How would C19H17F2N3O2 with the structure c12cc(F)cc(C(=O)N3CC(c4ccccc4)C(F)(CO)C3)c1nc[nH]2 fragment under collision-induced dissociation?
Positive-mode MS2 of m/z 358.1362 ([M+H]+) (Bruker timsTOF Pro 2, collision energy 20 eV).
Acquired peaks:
358.1364 100 C19H18F2N3O2+
338.1306 63 C19H17FN3O2+
320.1203 40
308.1200 60
192.0580 3
181.0410 5
163.0310 100
158.0966 6 C11H12N+
Ion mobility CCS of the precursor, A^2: 182.6
